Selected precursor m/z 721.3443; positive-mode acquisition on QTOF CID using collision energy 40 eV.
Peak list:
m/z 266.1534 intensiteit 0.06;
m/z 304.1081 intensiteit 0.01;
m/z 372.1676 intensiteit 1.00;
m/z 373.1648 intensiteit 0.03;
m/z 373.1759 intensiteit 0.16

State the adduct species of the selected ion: [2M+Na]+
MONOISOTOPIC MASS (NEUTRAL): 349.1790
Provide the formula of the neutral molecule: C21H23N3O2
SMILES: Cc1ccc(OCCN2Cc3ccccc3CC2c2nnc(C)o2)cc1
